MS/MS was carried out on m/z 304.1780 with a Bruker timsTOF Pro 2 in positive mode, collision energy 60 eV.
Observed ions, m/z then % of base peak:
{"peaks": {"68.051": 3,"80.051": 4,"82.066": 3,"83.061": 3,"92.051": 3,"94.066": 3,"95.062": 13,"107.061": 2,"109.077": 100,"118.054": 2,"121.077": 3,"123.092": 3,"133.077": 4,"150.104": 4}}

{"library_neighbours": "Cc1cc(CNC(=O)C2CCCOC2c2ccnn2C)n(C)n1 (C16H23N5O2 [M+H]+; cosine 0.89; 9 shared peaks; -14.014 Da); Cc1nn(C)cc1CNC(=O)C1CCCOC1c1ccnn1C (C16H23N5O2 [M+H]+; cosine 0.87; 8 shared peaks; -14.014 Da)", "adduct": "[M+H]+", "neutral_mass": "303.1695", "formula": "C15H21N5O2", "smiles": "Cc1n[nH]c(C)c1CC(=O)NC1CCOC1c1cnn(C)c1"}
